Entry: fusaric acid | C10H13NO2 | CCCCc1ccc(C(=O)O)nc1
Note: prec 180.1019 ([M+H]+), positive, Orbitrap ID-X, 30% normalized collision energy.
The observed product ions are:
92.0495:9 <C6H6N+>;
117.0700:3 <C9H9+>;
134.0966:3 <C9H12N+>;
152.1071:100 <C9H14NO+>;
180.1022:8 <C10H14NO2+>
